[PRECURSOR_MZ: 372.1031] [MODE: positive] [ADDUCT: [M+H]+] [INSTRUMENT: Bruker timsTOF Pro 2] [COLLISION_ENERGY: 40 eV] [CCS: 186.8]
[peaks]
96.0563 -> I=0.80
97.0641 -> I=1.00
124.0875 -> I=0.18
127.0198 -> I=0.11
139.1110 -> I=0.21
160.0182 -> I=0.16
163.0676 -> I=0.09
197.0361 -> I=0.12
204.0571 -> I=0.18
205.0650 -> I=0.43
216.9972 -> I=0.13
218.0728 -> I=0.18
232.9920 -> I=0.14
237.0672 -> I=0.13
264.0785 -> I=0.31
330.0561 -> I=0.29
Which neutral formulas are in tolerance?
C15H18FN3O5S (+1.9 ppm), C18H14F5NO2 (+3.6 ppm), C23H17NO2S (-5.9 ppm); 125 CHNOPSFCl formulas within 10 ppm
Give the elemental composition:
C15H18FN3O5S
Identify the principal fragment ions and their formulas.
330.0561 C12H13FN3O5S+, 232.9920 C8H6FO5S+, 216.9972 C8H6FO4S+
Write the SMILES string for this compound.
Cc1cc(NS(=O)(=O)c2ccc(OCC(=O)O)c(F)c2)nn1C(C)C
Name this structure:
2-(2-fluoro-4-{[5-methyl-1-(propan-2-yl)-1H-pyrazol-3-yl]sulfamoyl}phenoxy)acetic acid
